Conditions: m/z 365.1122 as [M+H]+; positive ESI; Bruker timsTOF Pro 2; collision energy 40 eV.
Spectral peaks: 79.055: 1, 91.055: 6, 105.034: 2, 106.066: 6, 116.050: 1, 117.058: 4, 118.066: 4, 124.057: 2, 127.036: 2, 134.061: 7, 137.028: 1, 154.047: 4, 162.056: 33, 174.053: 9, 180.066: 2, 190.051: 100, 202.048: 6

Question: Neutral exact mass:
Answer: 364.1035
Question: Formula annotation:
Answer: C18H15F3N2O3
Question: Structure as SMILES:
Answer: O=C1OCCN1c1cccc(C(=O)N(CC(F)F)c2ccc(F)cc2)c1
